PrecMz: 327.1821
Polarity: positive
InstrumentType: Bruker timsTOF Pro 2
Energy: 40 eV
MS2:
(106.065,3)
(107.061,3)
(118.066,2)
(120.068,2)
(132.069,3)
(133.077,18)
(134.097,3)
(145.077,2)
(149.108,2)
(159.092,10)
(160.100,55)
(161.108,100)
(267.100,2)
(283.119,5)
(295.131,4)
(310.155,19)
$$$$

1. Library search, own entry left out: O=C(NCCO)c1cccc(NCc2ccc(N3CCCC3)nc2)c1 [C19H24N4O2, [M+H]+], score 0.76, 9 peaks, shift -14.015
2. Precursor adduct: [M+H]+
3. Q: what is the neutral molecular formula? C18H22N4O2
4. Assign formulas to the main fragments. 310.155 C18H20N3O2+, 161.108 C10H13N2+, 160.100 C10H12N2+
5. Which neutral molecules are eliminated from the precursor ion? H3N (ammonia) to 310.155
6. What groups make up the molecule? amide; methoxy; aniline nitrogen; benzene ring; pyridine; pyrrolidine
7. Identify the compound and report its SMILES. COc1ccc(C(N)=O)cc1NCc1ccc(N2CCCC2)nc1
